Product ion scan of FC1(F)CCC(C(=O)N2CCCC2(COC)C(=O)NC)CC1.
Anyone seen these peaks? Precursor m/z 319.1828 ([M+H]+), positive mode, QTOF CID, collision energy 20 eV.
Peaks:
114.092 100 C6H12NO+
173.129 6 C8H17N2O2+
260.146 92 C13H20F2NO2+
287.157 56 C14H21F2N2O2+
288.141 38 C14H20F2NO3+
319.183 8 C15H25F2N2O3+
Collision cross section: 172.8
